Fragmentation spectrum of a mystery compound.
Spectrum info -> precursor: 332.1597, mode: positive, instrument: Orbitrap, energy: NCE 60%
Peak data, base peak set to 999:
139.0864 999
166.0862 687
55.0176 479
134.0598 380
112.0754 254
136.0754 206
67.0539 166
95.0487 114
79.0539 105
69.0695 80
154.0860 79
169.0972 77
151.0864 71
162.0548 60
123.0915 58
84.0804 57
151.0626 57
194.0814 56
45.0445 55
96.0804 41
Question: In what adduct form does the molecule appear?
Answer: [M+H]+
Question: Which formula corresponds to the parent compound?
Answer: C17H21N3O4
Question: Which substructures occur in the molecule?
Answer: amide; methoxy; benzene ring; pyrimidine
Question: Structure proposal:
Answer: COc1cc(NC(=O)Cn2cnc(C(C)C)cc2=O)cc(OC)c1
